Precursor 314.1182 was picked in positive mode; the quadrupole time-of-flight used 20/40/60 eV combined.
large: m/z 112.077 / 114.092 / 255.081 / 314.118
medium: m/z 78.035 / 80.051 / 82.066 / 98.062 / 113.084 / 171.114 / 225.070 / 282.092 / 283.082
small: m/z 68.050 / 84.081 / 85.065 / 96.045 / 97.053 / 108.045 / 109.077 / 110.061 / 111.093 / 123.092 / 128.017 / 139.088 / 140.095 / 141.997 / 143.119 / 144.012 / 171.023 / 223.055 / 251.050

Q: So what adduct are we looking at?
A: [M+H]+
Q: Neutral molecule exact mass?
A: 313.1096
Q: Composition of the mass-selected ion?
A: C13H20N3O4S+
Q: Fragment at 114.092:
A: C6H12NO+
Q: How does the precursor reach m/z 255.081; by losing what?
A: C2H5NO
Q: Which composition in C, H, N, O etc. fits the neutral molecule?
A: C13H19N3O4S
Q: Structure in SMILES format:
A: CNC(=O)C1(COC)CCCN1S(=O)(=O)c1cccnc1
